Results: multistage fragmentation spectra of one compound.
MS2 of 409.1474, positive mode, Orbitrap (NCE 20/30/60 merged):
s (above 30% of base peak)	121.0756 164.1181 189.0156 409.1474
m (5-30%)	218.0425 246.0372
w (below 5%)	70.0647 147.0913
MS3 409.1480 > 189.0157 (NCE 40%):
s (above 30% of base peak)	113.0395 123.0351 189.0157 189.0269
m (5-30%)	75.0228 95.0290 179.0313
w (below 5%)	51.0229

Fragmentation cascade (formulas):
C19H20F3N4O3+ -(C11H16N4O)-> C8H4F3O2+
Q: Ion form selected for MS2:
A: [M+H]+
Q: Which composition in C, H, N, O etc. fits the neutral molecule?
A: C19H19F3N4O3
Q: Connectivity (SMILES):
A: N1(C(=O)CNC(=O)c2ccc(OC(F)(F)F)cc2)CCN(c2ccccn2)CC1
Q: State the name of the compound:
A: N-{2-OXO-2-[4-(PYRIDIN-2-YL)PIPERAZIN-1-YL]ETHYL}-4-(TRIFLUOROMETHOXY)BENZAMIDE
